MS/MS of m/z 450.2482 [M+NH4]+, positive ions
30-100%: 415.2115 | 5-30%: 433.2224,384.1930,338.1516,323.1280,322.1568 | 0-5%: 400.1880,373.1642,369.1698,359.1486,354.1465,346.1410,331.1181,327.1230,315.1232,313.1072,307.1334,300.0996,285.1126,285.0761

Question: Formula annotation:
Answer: C24H32O7
Question: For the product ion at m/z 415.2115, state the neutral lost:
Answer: H5NO
Question: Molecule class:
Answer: Phenylpropanoids and polyketides > Tannins > Hydrolyzable tannins
Question: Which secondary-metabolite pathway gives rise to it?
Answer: Shikimates and Phenylpropanoids; Lignans
Question: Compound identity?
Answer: Schisandrin
Question: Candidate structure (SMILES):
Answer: COc1cc2c(c(OC)c1OC)-c1c(cc(OC)c(OC)c1OC)CC(C)(O)C(C)C2
Question: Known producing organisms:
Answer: Schisandra chinensis, Schisandra rubriflora and others
Question: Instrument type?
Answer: Orbitrap ID-X, MSn scans merged into one pseudo-MS2
Question: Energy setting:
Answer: NCE 15/20/40/60 merged
